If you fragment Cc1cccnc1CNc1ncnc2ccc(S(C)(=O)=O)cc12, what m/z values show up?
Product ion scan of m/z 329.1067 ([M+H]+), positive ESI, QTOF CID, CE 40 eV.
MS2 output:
- 77.039   7 (C6H5+)
- 79.055   10
- 106.066   100 (C7H8N+)
- 121.077   17 (C7H9N2+)
- 209.039   15 (C9H9N2O2S+)
- 222.103   6
- 224.050   14 (C9H10N3O2S+)
- 233.095   18 (C15H11N3+)
- 250.122   12 (C15H14N4+)
- 302.097   5
- 312.081   10 (C16H14N3O2S+)
- 329.107   11 (C16H17N4O2S+)
